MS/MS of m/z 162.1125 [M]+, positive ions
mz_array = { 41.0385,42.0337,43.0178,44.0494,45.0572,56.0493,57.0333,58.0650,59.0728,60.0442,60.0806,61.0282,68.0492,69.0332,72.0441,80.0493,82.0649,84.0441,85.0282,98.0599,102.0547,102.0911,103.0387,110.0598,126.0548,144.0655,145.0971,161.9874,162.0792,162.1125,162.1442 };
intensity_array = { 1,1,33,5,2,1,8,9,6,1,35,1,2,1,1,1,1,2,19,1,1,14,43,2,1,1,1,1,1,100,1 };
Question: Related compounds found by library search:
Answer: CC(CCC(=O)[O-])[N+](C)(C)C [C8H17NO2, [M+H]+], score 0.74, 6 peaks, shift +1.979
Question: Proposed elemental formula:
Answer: C7H16NO3+
Question: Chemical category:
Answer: Organic nitrogen compounds > Organonitrogen compounds > Quaternary ammonium salts
Question: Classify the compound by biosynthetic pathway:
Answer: Fatty acids; Fatty esters; Fatty acyl carnitines
Question: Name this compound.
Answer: L-carnitine
Question: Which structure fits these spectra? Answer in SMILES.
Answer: C[N+](C)(C)CC(O)CC(=O)O
Question: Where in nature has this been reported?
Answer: Homo sapiens, Caenorhabditis elegans
Question: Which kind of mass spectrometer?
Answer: Orbitrap ID-X
Question: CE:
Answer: NCE 20/30/60 merged
